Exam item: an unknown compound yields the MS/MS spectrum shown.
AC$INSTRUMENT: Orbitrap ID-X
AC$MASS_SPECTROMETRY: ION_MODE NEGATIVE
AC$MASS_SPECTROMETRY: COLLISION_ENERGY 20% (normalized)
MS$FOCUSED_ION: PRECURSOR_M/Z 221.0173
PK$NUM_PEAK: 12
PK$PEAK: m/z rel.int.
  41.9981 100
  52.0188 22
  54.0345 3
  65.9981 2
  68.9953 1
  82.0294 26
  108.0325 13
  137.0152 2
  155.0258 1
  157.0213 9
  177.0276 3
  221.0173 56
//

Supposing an [M-H]- ion, M works out to 221.0173 + 1.0073 = 222.0246 Da.
Searched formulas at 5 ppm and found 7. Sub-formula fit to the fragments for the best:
C5H10N4O2S2 +0.3 ppm, 91%
C10H4F2N2O2 +2.2 ppm, 74%
C13H6N2S -2.7 ppm, 14%
C7H5F3N2O3 -2.9 ppm, 100%
C15H7Cl +4.3 ppm, 0%
C7H5F3N2O3 explains m/z 157.0213 as C6H3F2N2O-, a fragment for which C5H10N4O2S2 has no subformula.
Formula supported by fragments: C7H5F3N2O3, -2.9 ppm, RDBE 5.
Fragment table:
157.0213 C6H3F2N2O-, loss of CHFO2
108.0325 C5H4N2O-, loss of C2F3O2
These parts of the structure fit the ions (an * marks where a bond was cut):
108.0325 *c1noc(C2CC2*)n1
Assigned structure O=C(O)C1CC1c1nc(C(F)(F)F)no1; molecular formula C7H5F3N2O3.
